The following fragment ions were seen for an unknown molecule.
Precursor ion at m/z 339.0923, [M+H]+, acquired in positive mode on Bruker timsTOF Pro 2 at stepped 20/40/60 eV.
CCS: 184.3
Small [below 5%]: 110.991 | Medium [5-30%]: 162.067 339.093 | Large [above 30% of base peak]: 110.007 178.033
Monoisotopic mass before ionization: 338.0837. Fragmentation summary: 178.033 C9H8NOS+, 162.067 C8H8N3O+. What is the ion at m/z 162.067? C8H8N3O+. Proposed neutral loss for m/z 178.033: C8H7N3O. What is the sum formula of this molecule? C17H14N4O2S. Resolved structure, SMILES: Cc1oc(-c2cccs2)nc1COc1ccccc1-c1nnc[nH]1.
